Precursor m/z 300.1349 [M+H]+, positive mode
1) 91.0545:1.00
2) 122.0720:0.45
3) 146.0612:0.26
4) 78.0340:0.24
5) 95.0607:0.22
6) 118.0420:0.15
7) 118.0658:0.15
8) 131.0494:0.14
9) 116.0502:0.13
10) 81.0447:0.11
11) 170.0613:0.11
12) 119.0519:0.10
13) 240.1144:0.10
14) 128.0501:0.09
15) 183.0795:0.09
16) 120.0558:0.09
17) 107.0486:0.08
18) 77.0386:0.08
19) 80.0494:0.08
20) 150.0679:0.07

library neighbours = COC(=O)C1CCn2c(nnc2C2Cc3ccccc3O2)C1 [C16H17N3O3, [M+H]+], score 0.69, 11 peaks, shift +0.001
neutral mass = 299.1270
formula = C16H17N3O3
precursor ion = C16H18N3O3+
smiles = n1nc2n(c1C1Cc3ccccc3O1)CC(C(=O)OC)CC2
instrument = Bruker timsTOF Pro 2
collision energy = 60 eV
ccs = 168.5
